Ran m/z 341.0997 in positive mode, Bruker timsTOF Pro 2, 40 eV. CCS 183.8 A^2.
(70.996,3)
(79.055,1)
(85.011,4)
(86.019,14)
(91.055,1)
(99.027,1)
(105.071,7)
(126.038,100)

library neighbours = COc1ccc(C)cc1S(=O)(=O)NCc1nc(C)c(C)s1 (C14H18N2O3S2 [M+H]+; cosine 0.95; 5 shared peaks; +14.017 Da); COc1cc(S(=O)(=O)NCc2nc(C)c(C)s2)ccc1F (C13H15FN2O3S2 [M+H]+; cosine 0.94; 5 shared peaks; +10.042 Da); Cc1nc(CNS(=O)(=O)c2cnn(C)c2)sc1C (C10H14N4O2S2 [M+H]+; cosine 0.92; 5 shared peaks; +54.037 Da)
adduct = [M+H]+
neutral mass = 340.0915
formula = C15H20N2O3S2
rdbe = 7
groups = methoxy; sulfonamide; benzene ring; thiazole
smiles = COc1c(C)cc(S(=O)(=O)NCc2nc(C)c(C)s2)cc1C
